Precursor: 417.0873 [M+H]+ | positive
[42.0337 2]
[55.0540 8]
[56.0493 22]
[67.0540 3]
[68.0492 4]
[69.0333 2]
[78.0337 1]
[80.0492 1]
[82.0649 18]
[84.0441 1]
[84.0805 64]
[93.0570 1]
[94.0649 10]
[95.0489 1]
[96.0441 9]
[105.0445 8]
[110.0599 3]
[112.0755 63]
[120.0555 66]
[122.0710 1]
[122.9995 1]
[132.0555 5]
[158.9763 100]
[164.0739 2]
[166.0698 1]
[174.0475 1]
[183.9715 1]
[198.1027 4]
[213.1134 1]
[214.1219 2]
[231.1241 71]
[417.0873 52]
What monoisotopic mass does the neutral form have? 416.0807. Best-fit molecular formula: C20H18Cl2N4O2. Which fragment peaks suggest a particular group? 84.0805 = tetrahydropyridinium (piperidine type). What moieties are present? amide, benzene ring, pyridine, piperidine, aryl chloride. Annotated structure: O=C(Cc1ccc(Cl)c(Cl)c1)N1CCC(c2nc(-c3ccccn3)no2)CC1. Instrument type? Orbitrap ID-X. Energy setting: merged NCE 20/45/60.
